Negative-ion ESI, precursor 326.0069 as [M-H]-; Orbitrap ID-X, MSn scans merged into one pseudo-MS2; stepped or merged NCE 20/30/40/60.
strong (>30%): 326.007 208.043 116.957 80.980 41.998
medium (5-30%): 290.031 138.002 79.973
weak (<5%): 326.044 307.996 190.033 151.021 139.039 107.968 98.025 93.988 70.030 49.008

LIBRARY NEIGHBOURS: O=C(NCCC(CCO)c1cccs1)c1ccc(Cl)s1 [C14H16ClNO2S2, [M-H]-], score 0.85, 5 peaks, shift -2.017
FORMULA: C14H14ClNO2S2
DIAGNOSTIC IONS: 41.998 = cyanate
SMILES: O=C(NCC1(O)CCCc2sccc21)c1ccc(Cl)s1
